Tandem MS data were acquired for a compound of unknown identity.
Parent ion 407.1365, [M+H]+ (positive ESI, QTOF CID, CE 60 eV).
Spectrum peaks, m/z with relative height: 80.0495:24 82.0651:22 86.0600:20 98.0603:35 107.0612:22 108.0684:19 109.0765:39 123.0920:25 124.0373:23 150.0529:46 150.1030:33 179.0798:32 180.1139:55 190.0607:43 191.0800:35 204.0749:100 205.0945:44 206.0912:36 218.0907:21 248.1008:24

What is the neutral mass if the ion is [M+H]+? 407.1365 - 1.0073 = 406.1292 Da.
Formula: C16H21F3N4O3S, +1.4 ppm, RDBE 7 (one of 176 candidates at 10 ppm).
Fragments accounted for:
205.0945 C9H12F3N2+, loss of C7H10N2O3S
204.0749 C8H9F3N3+, loss of C8H13NO3S
191.0800 C8H10F3N2+, loss of C8H12N2O3S
179.0798 C7H10F3N2+, loss of C9H12N2O3S
150.1030 C8H12N3+, loss of C8H10F3NO3S
123.0920 C7H11N2+, loss of C9H11F3N2O3S
109.0765 C6H9N2+, loss of C10H13F3N2O3S
Annotation: n1c(C)c(C2COCCN2S(=O)(=O)CC2(C#N)CC2)c(C)n1CC(F)(F)F, C16H21F3N4O3S
